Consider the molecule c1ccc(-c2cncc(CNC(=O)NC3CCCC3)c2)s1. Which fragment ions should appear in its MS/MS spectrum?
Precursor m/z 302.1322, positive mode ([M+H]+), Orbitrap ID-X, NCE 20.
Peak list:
strong (>30%): 302.1319
medium (5-30%): 217.0429
weak (<5%): 62.0182 191.0635
